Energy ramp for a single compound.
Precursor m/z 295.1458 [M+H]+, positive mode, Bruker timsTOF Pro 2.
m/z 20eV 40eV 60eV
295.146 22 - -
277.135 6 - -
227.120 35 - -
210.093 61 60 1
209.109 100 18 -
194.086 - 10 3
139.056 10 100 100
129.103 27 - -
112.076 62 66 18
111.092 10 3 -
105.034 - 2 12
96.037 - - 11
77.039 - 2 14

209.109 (C11H14FN2O+) dominates at low energy and 139.056 (C8H8FO+) at high energy.
Fragments	227.120 C11H16FN2O2+, 210.093 C11H13FNO2+, 209.109 C11H14FN2O+, 139.056 C8H8FO+, 129.103 C6H13N2O+, 112.076 C6H10NO+, 111.092 C6H11N2+, 96.037 C6H5F+
Formula	C15H19FN2O3
Smiles	COc1ccc(CC(=O)NCCNC(=O)C2CC2)cc1F
